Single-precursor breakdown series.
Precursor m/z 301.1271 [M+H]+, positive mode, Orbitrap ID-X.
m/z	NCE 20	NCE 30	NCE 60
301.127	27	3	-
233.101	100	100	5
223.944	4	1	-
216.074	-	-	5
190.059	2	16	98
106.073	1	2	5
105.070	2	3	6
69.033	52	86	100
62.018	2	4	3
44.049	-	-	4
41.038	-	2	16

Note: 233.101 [C9H12F3N4+] is the top peak at low CE, replaced by 69.033 [C4H5O+] once the energy is high.
Q: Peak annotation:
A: 233.101 C9H12F3N4+; 190.059 C7H7F3N3+; 69.033 C4H5O+; 41.038 C3H5+
Q: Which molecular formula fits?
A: C13H15F3N4O
Q: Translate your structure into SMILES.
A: O=C(C1CC1)N1CCN(c2nccc(C(F)(F)F)n2)CC1
